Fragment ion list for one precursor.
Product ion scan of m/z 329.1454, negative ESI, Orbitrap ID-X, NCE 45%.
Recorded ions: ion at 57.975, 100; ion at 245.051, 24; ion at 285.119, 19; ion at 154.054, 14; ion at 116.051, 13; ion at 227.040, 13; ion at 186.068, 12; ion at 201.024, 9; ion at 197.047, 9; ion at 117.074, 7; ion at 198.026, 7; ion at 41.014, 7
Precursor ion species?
[M-H]-
MONOISOTOPIC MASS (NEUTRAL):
330.1514
Anyone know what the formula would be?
C17H22N4OS
What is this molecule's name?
3-(hexylsulfanyl)-6-methyl-6,7-dihydro[1,2,4]triazino[5,6-d][3,1]benzoxazepine
Assigned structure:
CC1Nc2ccccc2-c2nnc(SCCCCCC)nc2O1
